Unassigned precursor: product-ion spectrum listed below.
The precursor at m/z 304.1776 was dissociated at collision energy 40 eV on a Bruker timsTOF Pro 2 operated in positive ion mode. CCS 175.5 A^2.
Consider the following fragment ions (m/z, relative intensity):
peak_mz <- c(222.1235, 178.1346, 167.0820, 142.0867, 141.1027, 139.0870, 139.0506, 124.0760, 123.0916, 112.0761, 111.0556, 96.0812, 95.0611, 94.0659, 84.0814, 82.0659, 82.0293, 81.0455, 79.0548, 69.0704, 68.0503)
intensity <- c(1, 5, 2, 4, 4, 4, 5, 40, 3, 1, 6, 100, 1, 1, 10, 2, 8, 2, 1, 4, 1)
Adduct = [M+H]+
Neutral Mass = 303.1695
Precursor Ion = C15H22N5O2+
Formula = C15H21N5O2
Rdbe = 8
Groups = amide; tertiary amine; pyrrolidine; pyrazole
Smiles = Cc1cnn(CC2CCCN2CC(=O)Nc2cc(C)no2)c1
